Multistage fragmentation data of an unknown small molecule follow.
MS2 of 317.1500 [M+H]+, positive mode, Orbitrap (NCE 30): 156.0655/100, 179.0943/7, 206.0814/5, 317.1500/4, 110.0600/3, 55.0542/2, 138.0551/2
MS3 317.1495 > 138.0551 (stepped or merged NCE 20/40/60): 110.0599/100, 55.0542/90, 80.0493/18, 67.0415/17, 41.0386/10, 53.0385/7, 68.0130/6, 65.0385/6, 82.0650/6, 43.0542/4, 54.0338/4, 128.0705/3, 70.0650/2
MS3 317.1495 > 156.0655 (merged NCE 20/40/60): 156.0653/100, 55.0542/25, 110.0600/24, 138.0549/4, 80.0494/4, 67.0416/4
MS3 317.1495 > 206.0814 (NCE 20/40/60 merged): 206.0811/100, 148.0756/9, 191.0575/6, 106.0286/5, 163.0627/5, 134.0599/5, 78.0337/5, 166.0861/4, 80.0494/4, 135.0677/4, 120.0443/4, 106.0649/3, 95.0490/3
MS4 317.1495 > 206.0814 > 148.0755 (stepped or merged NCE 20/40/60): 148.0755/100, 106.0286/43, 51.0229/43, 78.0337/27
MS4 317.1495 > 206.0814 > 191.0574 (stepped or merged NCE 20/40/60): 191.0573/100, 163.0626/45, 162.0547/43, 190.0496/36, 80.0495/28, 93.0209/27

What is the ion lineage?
C17H21N2O4+ -(C10H13NO2)-> C7H8NO2+
C17H21N2O4+ -(C6H9NO)-> C11H12NO3+ -(C2H2O2)-> C9H10NO+
C17H21N2O4+ -(C6H9NO)-> C11H12NO3+ -(CH3)-> C10H9NO3+
FORMULA: C17H20N2O4
SMILES: CCCc1nc(C(=O)N2CC(C)Oc3ccc(OC)cc32)co1
NAME: 6-methoxy-2-methyl-4-(2-propyl-1,3-oxazole-4-carbonyl)-3,4-dihydro-2H-1,4-benzoxazine
